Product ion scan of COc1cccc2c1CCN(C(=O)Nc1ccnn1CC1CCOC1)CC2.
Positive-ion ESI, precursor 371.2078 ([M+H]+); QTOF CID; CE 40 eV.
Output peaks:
> 30 %: 194.093
5–30 %: 161.097 204.103 178.124 162.095
≤ 5 %: 110.036 149.097 122.036 146.073
